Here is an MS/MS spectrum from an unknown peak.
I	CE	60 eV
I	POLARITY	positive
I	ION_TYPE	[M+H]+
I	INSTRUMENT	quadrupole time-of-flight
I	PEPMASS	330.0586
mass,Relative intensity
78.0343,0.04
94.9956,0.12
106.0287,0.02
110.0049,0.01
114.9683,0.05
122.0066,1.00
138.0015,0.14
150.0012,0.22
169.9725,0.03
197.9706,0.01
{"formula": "C12H15N3O4S2", "smiles": "CCNC(=O)C(C)NS(=O)(=O)c1ccc2[nH]c(=O)sc2c1"}
